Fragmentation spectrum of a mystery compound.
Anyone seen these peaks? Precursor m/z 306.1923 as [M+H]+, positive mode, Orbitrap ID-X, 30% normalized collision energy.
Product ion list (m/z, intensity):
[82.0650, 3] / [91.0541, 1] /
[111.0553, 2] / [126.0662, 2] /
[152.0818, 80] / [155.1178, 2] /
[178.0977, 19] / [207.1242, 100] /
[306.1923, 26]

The [M+H]+ assignment implies a neutral mass of 306.1923 - 1.0073 = 305.1850 Da.
For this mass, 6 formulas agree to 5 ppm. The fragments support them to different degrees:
C15H23N5O2 -0.5 ppm, 100%
C15H31NOS2 +1.0 ppm, 49%
C10H24ClN9 +2.3 ppm, 97%
C12H24FN5O3 -4.2 ppm, 4%
Alternative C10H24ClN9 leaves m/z 111.0553 unexplained; C15H23N5O2 annotates it as C5H7N2O+.
Best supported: C15H23N5O2, mass error -0.5 ppm, RDBE 7.
Peak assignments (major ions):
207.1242 C10H15N4O+, loss of C5H9NO
178.0977 C9H12N3O+, loss of C6H12N2O
152.0818 C7H10N3O+, loss of C8H14N2O
The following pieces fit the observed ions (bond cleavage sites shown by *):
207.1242 *CN1CCN(c2cc(OC)ncn2)CC1
178.0977 *CCN(CC*)c1cc(OC)ncn1
The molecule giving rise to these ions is COc1cc(N2CCN(CC(=O)N3CCCC3)CC2)ncn1 (C15H23N5O2).
